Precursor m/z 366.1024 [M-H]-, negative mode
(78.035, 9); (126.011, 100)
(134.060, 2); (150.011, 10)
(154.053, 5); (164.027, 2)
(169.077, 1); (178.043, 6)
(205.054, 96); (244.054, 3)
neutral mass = 367.1088
candidate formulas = C17H21NO6S (+2.0 ppm), C20H18ClN3O2 (+2.5 ppm), C17H19ClF5N (-8.0 ppm), C12H25ClF3N3S2 (-9.2 ppm), C13H23FN3O4PS (-9.3 ppm); 109 CHNOPSFCl formulas within 10 ppm
formula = C20H18ClN3O2
smiles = CCc1c(C(=O)Nc2ccc3c(c2)COC3)cnn1-c1cccc(Cl)c1
instrument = Bruker timsTOF Pro 2
collision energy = 40 eV
ccs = 197.0
